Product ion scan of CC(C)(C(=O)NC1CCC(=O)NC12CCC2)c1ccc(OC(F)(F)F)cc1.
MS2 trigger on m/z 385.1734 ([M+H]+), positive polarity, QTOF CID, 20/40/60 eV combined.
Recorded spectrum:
TALL (30-100%): 175.037	203.069	385.174
MEDIUM (5-30%): 109.045	138.092	155.118
SHORT (0-5%): 82.066	137.108	367.164
